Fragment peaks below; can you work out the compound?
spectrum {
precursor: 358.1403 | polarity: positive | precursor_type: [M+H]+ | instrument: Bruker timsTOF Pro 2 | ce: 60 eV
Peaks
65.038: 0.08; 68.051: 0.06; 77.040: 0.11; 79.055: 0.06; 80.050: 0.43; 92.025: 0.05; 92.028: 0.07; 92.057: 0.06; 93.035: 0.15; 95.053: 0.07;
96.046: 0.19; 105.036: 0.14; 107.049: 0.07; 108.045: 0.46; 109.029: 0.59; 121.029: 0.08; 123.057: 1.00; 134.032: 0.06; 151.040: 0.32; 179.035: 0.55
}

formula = C18H19N3O5
smiles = CCOc1ncnc2c1CN(C(=O)c1cccc(OCC(=O)O)c1)CC2
